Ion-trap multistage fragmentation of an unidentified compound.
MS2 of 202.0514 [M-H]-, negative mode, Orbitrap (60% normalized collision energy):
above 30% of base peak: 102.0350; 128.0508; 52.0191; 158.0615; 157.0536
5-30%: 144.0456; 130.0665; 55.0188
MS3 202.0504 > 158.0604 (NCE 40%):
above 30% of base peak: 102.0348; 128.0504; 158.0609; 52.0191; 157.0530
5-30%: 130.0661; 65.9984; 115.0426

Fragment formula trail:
C11H8NO3- -(CO2)-> C10H8NO-
1. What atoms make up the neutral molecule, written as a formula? C11H9NO3
2. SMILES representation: n1(CC(=O)O)ccc(=O)c2ccccc21
